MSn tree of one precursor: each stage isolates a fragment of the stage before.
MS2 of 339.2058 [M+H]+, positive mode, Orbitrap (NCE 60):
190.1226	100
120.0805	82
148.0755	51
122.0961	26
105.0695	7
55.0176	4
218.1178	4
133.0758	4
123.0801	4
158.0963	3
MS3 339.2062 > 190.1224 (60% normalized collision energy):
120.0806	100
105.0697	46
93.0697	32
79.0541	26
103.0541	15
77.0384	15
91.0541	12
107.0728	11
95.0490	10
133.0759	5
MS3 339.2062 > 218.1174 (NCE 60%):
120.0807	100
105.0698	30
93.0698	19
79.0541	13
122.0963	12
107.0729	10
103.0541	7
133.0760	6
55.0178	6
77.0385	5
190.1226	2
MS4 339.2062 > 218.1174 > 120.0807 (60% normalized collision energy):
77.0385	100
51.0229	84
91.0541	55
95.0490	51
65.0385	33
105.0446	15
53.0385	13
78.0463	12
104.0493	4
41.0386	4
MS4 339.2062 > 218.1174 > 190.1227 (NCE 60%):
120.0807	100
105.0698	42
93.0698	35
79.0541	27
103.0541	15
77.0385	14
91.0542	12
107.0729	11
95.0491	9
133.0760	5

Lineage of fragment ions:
C21H27N2O2+ -(C9H11NO)-> C12H16NO+
C21H27N2O2+ -(C8H11N)-> C13H16NO2+ -(C5H6O2)-> C8H10N+
C21H27N2O2+ -(C8H11N)-> C13H16NO2+ -(CO)-> C12H16NO+
FORMULA: C21H26N2O2
SMILES: O=C(CCCC(=O)Nc1ccc(C)c(C)c1)Nc1ccc(C)c(C)c1
